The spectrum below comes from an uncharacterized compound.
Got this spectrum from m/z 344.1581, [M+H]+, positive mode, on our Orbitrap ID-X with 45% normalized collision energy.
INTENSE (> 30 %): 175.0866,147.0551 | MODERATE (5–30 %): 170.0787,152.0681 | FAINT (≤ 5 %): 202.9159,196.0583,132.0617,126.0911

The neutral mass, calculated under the [M+H]+ assumption, is 344.1581 - 1.0073 = 343.1508 Da.
Accurate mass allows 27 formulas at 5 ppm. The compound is C16H20F3N3O2 (+0.2 ppm, 7 rings plus double bonds).
Product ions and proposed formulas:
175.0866 C10H11N2O+, loss of C6H10F3NO
170.0787 C6H11F3NO+, loss of C10H10N2O
152.0681 C6H9F3N+, loss of C10H12N2O2
147.0551 C8H7N2O+, loss of C8H14F3NO
Substructures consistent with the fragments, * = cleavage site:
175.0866 *C(=O)Nc1ccc(C2CCC2)cn1
170.0787 *N1CCC(O)(C(F)(F)F)CC1
152.0681 *N1CCC(*)(C(F)(F)F)CC1
This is N-(5-cyclobutylpyridin-2-yl)-4-hydroxy-4-(trifluoromethyl)piperidine-1-carboxamide (C16H20F3N3O2): C(F)(F)(F)C1(O)CCN(C(=O)Nc2ccc(C3CCC3)cn2)CC1
